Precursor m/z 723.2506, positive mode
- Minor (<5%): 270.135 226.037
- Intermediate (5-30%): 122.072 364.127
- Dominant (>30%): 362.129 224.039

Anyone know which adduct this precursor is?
[2M+H]+
State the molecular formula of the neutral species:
C16H19N5O3S
What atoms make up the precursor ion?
C32H39N10O6S2+
Fragment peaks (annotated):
270.135 C14H16N5O+, 122.072 C6H8N3+
Tentative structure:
O=C(NCc1nnc2n1CCC2)c1cccc(N2CCCS2(=O)=O)c1
MS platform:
Bruker timsTOF Pro 2
Which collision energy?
60 eV
Collision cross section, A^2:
247.5
